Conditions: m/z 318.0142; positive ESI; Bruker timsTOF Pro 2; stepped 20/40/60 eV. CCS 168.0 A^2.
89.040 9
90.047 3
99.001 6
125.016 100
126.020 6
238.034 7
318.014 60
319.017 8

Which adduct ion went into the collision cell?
[M+H]+
Molecular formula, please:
C11H12ClN3O2S2
Fragment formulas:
125.016 C5H5N2S+; 89.040 C7H5+
Rings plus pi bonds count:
7
Compound:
2-{[(2-chlorophenyl)methyl]amino}-4-methyl-1,3-thiazole-5-sulfonamide
Resolved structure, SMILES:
c1(C)nc(NCc2ccccc2Cl)sc1S(N)(=O)=O
